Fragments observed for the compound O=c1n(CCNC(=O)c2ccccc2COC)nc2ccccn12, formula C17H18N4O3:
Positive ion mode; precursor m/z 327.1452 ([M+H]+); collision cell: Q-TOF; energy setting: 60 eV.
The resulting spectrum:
mz: [78.0351,91.0552,93.0461,107.0612,119.0517,132.0451,149.0605,162.0666]
abundance: [0.10,1.00,0.24,0.05,0.44,0.04,0.17,0.05]
Collision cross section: 175.7
